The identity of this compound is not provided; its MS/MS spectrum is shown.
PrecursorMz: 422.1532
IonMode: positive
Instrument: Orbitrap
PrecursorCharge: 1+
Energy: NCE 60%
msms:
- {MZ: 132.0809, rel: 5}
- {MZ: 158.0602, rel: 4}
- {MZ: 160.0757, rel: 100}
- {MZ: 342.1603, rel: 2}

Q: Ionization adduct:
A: [M+H]+
Q: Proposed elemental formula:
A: C23H23N3O3S
Q: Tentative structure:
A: CS(=O)(=O)N1CCCc2cc(C(=O)Nc3ccc(Cc4ccncc4)cc3)ccc21
